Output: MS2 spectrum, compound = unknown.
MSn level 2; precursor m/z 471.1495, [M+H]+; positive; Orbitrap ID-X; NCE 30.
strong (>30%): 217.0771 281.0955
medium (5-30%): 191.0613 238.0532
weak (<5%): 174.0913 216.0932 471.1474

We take [M+H]+, so the intact neutral weighs 471.1495 - 1.0073 = 470.1422 Da.
Q: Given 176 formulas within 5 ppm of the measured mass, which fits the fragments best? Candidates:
C15H19FN10O7 0.0 ppm, 100%
C26H20ClFN6 0.0 ppm, 100%
C23H23FN4O4S -0.4 ppm, 100%
C19H22N10OS2 +0.6 ppm, 100%
C21H17F3N8O2 -0.9 ppm, 100%
C15H19FN10O7 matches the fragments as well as C23H23FN4O4S; still, the formula is C23H23FN4O4S (-0.4 ppm, RDBE 14).
How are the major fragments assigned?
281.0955 C13H17N2O3S+, loss of C10H7FN2O
238.0532 C11H12NO3S+, loss of C12H12FN3O
217.0771 C12H10FN2O+, loss of C11H14N2O3S
191.0613 C10H8FN2O+, loss of C13H16N2O3S
These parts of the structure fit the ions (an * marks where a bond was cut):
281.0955 *CCNC(=O)c1ccc(S(=O)(=O)N2CCCC2)cc1
238.0532 *C(=O)c1ccc(S(=O)(=O)N2CCCC2)cc1
217.0771 *CCn1nc(-c2ccc(F)cc2)ccc1=O
191.0613 *n1nc(-c2ccc(F)cc2)ccc1=O
Formula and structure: C23H23FN4O4S; O=C(NCCn1nc(-c2ccc(F)cc2)ccc1=O)c1ccc(S(=O)(=O)N2CCCC2)cc1
